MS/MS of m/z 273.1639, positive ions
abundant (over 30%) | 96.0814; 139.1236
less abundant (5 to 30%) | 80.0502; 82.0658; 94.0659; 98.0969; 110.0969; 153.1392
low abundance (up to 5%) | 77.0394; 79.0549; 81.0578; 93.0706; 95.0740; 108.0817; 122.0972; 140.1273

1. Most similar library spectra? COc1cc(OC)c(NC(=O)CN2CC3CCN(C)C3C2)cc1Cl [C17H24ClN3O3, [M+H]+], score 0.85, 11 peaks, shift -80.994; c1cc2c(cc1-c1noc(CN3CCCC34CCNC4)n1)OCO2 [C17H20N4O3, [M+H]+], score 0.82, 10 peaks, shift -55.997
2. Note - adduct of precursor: [M+H]+
3. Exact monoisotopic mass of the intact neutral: 272.1558
4. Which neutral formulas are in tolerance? C11H18F2N6 (+1.9 ppm), C13H24N2O2S (+2.8 ppm), C15H25ClO2 (+8.5 ppm); 11 CHNOPSFCl formulas within 10 ppm
5. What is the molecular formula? C13H24N2O2S
6. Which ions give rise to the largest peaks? 153.1392 C9H17N2+; 139.1236 C8H15N2+; 110.0969 C7H12N+; 96.0814 C6H10N+; 94.0659 C6H8N+
7. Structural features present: secondary amine, sulfonamide, piperidine, pyrrolidine
8. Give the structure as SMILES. CC1CC2(CCNCC2)CN1S(=O)(=O)C1(C)CC1
9. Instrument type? Bruker timsTOF Pro 2
10. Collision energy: 60 eV
11. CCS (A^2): 167.8
